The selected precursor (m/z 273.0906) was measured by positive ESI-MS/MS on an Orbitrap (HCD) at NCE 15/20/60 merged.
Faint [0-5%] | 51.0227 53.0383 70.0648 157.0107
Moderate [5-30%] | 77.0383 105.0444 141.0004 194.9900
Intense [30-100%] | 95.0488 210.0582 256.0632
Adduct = [M+NH4]+
Fragments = 256.0632 C11H14NO4S+, 210.0582 C10H12NO2S+, 77.0383 C6H5+
Formula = C11H13NO4S
Rdbe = 6
Class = Carboxylic acids and derivatives
Smiles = C1CCC(C(=O)O)N1S(=O)(=O)c1ccccc1
